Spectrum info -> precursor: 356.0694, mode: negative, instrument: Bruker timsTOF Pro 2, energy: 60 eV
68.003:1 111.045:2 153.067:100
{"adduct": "[M-H]-", "formula": "C15H14F3N3O2S", "smiles": "O=C(Nc1nc(-c2cccc(C(F)(F)F)c2)ns1)C1CCOCC1"}
